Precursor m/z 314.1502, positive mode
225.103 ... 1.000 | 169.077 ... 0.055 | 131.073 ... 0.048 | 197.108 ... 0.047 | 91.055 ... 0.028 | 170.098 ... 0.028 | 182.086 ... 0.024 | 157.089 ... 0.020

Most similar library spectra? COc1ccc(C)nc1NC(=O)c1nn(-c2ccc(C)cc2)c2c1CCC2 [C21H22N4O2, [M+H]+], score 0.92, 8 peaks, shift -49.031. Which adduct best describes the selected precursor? [M+H]+. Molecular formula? C17H19N3O3. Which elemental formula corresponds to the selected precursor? C17H20N3O3+. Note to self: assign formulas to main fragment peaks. 225.103 C14H13N2O+, 197.108 C13H13N2+, 169.077 C11H9N2+. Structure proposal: c1(C)ccc(-n2nc(C(=O)NC(C)C(=O)O)c3c2CCC3)cc1. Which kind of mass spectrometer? Bruker timsTOF Pro 2. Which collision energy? 40 eV. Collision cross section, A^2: 178.1.
